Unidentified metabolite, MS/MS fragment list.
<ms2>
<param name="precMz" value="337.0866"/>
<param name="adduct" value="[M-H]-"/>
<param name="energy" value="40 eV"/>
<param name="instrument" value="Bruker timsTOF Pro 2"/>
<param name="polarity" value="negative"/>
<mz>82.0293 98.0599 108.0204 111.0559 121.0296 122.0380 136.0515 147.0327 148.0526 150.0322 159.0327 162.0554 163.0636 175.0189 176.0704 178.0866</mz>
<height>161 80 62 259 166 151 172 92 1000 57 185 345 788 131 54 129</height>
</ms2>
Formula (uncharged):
C15H18N2O5S
Structural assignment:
COc1cccc2c1OCC(NS(=O)(=O)Cc1nocc1C)C2
